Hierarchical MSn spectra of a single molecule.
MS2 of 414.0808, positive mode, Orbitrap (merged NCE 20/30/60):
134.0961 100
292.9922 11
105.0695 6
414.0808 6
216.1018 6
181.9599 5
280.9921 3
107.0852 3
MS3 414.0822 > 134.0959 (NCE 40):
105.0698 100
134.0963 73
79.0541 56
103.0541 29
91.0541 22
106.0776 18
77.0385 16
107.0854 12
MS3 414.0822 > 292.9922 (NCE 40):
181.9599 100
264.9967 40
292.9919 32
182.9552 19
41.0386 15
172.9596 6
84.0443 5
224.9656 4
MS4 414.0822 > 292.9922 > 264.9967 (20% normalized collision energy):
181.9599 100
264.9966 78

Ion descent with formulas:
C20H21BrN3O2+ -(C11H9BrN2O2)-> C9H12N+
C20H21BrN3O2+ -(C8H11N)-> C12H10BrN2O2+ -(CO)-> C11H10BrN2O+
Adduct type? [M+H]+
Which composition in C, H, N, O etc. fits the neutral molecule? C20H20BrN3O2
Proposed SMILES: Cc1ccc(N2CC(C(=O)NN=Cc3ccc(Br)cc3)CC2=O)c(C)c1
